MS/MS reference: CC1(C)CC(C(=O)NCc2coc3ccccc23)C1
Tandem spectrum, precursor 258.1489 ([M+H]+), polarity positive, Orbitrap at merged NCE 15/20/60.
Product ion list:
55.0540 51
83.0852 60
95.0488 8
103.0539 35
111.0801 71
112.1117 6
120.0804 6
131.0488 100
140.1067 20
148.0753 31
258.1492 15
